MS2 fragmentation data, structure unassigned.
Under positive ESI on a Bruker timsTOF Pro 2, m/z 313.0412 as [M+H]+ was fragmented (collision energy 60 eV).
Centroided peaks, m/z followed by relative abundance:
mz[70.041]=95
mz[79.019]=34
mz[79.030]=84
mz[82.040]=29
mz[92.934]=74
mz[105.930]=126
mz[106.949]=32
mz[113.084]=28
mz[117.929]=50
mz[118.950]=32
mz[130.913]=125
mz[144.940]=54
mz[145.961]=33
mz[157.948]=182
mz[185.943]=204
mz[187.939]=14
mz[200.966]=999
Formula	C10H13BrN6O
Smiles	CCc1n[nH]c(C(=O)N(C)Cc2nnc[nH]2)c1Br
